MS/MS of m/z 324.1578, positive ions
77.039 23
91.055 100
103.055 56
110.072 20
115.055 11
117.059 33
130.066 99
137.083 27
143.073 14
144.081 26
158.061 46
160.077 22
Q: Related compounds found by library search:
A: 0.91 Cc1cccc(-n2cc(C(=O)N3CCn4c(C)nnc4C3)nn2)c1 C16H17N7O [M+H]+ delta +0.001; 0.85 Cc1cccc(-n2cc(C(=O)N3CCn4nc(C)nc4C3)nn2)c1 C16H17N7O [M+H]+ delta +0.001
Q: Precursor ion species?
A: [M+H]+
Q: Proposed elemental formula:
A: C16H17N7O
Q: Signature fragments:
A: 77.039 = phenyl
Q: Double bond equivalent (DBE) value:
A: 12
Q: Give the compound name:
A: 4-{3-methyl-5H,6H,7H,8H-[1,2,4]triazolo[4,3-a]pyrazine-7-carbonyl}-1-(4-methylphenyl)-1H-1,2,3-triazole
Q: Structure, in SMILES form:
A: Cc1ccc(-n2cc(C(=O)N3CCn4c(C)nnc4C3)nn2)cc1
Q: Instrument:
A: Bruker timsTOF Pro 2
Q: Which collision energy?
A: 60 eV
